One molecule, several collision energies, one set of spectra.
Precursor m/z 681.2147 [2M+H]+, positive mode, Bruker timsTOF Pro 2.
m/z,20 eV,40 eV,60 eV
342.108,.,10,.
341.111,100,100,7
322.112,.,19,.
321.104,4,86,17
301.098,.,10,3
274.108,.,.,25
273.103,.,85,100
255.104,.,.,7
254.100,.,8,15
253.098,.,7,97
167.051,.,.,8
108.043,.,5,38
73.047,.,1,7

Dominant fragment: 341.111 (C16H16F3N2O3+) at low energy, 273.103 (C15H14FN2O2+) at high energy.
FRAGMENTS	341.111 C16H16F3N2O3+, 321.104 C16H15F2N2O3+, 273.103 C15H14FN2O2+, 108.043 C6H6NO+
FORMULA	C16H15F3N2O3
SMILES	CC(Oc1ccccc1C(F)(F)F)C(=O)NCc1ccnc(O)c1
NAME	N-[(2-hydroxypyridin-4-yl)methyl]-2-[2-(trifluoromethyl)phenoxy]propanamide
